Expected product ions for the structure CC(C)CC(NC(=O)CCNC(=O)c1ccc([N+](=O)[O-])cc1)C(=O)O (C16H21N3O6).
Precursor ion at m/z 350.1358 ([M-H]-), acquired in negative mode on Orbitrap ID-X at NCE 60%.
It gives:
41.9979 100 CNO-
45.9929 4 NO2-
55.0181 5 C3H3O-
82.0653 6 C5H8N-
130.0861 29 C6H12NO2-
138.0911 6 C8H12NO-
140.1068 10 C8H14NO-
